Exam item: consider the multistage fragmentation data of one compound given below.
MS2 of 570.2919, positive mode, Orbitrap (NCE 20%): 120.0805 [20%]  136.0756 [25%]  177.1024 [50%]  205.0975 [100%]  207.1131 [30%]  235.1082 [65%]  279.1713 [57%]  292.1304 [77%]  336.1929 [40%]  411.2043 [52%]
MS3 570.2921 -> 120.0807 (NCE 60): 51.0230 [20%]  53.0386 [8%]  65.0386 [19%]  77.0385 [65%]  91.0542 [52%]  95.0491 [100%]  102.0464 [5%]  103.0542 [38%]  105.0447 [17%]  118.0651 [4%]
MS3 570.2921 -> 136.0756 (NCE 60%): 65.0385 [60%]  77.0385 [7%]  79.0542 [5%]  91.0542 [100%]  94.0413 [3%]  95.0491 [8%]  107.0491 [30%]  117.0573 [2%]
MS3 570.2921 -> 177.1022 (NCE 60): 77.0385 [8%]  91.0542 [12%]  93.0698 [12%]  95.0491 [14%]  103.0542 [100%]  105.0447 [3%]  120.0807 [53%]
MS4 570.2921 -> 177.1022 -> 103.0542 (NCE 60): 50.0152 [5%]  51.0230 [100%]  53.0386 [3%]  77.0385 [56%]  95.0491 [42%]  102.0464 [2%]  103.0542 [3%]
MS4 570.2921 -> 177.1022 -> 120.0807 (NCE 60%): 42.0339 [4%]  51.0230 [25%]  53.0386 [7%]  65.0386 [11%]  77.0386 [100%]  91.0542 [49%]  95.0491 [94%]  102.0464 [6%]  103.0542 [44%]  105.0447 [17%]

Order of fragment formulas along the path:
C29H40N5O7+ -(C21H30N4O7)-> C8H10N+
C29H40N5O7+ -(C21H30N4O6)-> C8H10NO+
C29H40N5O7+ -(C19H27N3O6)-> C10H13N2O+ -(C2H6N2O)-> C8H7+
C29H40N5O7+ -(C19H27N3O6)-> C10H13N2O+ -(C2H3NO)-> C8H10N+
1. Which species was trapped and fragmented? [M+H]+
2. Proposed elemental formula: C29H39N5O7
3. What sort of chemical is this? Carboxylic acids and derivatives / Amino acids, peptides, and analogues
4. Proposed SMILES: CC(C)CC(NC(=O)C(Cc1ccccc1)NC(=O)CNC(=O)C(C)NC(=O)C(N)Cc1ccc(O)cc1)C(=O)O
5. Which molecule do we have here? DADLE
